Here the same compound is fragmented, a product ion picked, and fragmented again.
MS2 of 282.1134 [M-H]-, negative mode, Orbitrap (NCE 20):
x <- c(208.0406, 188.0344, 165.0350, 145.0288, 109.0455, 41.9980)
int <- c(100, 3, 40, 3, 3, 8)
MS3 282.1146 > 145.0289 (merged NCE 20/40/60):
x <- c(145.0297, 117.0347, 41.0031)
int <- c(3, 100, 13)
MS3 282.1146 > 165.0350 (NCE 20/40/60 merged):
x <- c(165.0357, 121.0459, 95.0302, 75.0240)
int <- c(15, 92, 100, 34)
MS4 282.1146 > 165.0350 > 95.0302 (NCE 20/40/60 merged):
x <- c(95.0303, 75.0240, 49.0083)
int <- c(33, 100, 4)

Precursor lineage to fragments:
C14H17FNO4- -(C5H12FNO2)-> C9H5O2-
1. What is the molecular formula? C14H18FNO4
2. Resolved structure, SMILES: CC(C)(C)OC(=O)NC(Cc1ccccc1F)C(=O)O
